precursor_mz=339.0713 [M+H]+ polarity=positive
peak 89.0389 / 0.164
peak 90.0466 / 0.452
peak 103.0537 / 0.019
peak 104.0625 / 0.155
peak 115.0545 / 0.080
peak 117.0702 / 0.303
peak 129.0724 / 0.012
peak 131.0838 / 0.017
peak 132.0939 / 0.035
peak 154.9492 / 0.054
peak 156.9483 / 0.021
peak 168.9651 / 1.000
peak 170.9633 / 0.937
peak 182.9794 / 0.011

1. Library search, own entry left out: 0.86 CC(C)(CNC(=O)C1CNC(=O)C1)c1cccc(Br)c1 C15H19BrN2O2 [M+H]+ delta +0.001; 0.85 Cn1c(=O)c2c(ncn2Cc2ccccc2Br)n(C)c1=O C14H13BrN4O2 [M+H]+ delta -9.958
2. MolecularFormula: C15H19BrN2O2
3. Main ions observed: 154.9492 C6H4Br+, 132.0939 C10H12+, 117.0702 C9H9+, 115.0545 C9H7+
4. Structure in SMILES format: CC(C)(CNC(=O)C(=O)NC1CC1)c1ccc(Br)cc1
5. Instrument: Bruker timsTOF Pro 2
6. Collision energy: 60 eV
7. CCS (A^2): 168.6
